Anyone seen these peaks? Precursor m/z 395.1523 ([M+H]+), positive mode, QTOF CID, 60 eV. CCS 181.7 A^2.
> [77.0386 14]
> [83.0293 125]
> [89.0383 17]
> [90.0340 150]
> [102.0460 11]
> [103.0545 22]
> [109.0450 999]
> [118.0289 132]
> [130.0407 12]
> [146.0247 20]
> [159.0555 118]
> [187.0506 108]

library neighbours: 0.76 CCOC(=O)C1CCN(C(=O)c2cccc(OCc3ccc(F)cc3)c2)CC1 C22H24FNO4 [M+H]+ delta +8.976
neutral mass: 394.1441
formula: C21H19FN4O3
smiles: O=C(c1cccc(-c2nnc(C)o2)c1)N1CCN(Cc2cccc(F)c2)C(=O)C1
